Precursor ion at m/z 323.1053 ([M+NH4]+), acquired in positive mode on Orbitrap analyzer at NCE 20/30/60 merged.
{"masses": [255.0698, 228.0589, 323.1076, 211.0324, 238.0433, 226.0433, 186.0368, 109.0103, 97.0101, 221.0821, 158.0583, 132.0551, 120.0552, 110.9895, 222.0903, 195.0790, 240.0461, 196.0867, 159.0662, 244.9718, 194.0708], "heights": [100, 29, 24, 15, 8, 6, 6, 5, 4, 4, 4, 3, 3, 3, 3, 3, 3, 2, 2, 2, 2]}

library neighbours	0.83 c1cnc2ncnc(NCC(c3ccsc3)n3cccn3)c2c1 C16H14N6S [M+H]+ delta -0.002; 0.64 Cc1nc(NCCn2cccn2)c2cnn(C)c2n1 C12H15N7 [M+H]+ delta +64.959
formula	C15H15NO4S
precursor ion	C15H19N2O4S+
smiles	Cc1ccsc1C(O)CNC(=O)c1ccc2c(c1)OCO2
